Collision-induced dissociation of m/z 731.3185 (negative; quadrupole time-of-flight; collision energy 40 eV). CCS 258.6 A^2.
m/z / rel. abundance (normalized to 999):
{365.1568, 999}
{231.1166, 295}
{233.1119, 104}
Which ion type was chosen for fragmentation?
[2M-H]-
Top-ranked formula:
C18H26N2O4S
Substructures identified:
amide; phenol; sulfonamide; benzene ring; piperidine
Structure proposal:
O=C(Cc1ccc(O)cc1)N1CCCC(S(=O)(=O)NC2CCCC2)C1
